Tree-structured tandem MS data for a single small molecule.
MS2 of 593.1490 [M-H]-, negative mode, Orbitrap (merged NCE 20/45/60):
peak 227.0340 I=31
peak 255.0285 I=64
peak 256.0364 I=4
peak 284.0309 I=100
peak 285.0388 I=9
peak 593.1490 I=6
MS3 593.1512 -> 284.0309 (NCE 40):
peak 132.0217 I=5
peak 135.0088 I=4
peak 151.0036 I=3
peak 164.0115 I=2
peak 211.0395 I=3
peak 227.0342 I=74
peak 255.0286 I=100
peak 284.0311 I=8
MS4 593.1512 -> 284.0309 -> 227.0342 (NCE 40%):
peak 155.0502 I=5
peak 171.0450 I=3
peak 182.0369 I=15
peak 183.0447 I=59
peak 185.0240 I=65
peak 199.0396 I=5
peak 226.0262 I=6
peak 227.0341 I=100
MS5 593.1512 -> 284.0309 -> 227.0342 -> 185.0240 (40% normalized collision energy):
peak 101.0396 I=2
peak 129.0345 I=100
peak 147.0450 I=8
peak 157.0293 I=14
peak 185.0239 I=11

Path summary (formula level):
C27H29O15- -(C12H21O9)-> C15H8O6-
Question: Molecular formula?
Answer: C27H30O15
Question: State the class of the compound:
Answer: Flavonoids / Flavonoid glycosides
Question: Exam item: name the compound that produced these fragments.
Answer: kaempferol-7-O-hexosyl(1-2)deoxyhexoside
Question: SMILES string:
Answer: CC1OC(OC2C(Oc3cc(O)c4c(=O)c(O)c(-c5ccc(O)cc5)oc4c3)OC(CO)C(O)C2O)C(O)C(O)C1O
